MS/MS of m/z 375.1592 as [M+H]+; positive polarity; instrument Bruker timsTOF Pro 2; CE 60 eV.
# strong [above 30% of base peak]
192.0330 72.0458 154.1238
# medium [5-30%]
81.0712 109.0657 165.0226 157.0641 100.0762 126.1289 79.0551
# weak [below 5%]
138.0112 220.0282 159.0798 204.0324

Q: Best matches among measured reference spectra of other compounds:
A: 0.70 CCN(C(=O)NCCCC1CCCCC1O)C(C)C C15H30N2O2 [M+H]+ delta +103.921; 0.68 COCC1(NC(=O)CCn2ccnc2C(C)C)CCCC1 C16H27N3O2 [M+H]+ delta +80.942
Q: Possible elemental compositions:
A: C19H23ClN4O2 (+2.6 ppm), C15H21F3N6S (+5.0 ppm), C17H27FN2O2S2 (+5.7 ppm), C18H27ClO6 (+6.2 ppm), C9H18F4N10O2 (-8.3 ppm); 102 CHNOPSFCl formulas within 10 ppm
Q: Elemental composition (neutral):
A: C19H23ClN4O2
Q: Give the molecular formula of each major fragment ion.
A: 192.0330 C9H7ClN3+, 154.1238 C9H16NO+, 109.0657 C7H9O+, 81.0712 C6H9+, 72.0458 C3H6NO+
Q: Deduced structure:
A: C1CC(C(=O)Nc2ccc(Cl)cc2-n2cccn2)CCC1C(=O)N(C)C
